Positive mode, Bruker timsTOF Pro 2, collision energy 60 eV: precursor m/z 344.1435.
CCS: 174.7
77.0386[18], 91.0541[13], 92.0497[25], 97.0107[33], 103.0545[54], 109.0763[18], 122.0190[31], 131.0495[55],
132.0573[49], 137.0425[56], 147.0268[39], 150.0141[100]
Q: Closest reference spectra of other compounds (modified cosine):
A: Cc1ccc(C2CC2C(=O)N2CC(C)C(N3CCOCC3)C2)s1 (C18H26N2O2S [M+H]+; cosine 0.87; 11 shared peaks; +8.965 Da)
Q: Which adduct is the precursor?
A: [M+H]+
Q: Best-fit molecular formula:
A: C18H21N3O2S
Q: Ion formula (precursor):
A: C18H22N3O2S+
Q: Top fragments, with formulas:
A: 147.0268 C9H7S+, 137.0425 C8H9S+, 122.0190 C7H6S+, 97.0107 C5H5S+, 92.0497 C6H6N+
Q: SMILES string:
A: Cc1ccc(C2CC2C(=O)NCCC(=O)NCc2cccnc2)s1
Q: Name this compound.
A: 3-{[2-(5-methylthiophen-2-yl)cyclopropyl]formamido}-N-[(pyridin-3-yl)methyl]propanamide
